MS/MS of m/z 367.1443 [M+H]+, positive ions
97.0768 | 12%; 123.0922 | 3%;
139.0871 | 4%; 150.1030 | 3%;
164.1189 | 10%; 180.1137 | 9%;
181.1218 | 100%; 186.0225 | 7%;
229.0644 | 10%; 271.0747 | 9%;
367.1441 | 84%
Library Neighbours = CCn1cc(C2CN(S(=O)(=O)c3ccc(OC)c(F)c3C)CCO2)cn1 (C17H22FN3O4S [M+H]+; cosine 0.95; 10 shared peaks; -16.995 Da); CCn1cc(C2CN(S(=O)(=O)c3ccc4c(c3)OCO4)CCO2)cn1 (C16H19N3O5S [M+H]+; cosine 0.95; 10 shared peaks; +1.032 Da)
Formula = C16H22N4O4S
Fragments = 271.0747 C11H15N2O4S+, 229.0644 C9H13N2O3S+, 186.0225 C7H8NO3S+, 180.1137 C9H14N3O+, 164.1189 C9H14N3+, 150.1030 C8H12N3+, 139.0871 C7H11N2O+, 97.0768 C5H9N2+
Groups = sulfonamide, pyridine, morpholine, pyrazole
Smiles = CCOc1ccc(S(=O)(=O)N2CCOC(c3cnn(CC)c3)C2)cn1
Instrument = Bruker timsTOF Pro 2
Collision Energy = 20 eV
Ccs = 189.9
